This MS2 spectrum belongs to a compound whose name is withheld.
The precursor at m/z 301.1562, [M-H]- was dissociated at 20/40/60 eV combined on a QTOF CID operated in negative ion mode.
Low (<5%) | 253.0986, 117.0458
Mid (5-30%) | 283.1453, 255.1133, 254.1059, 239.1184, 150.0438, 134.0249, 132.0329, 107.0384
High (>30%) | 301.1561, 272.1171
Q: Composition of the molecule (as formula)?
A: C17H22N2O3
Q: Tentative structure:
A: CCOc1ccc(NC(=O)C2CC23CCCC3)c(C(N)=O)c1
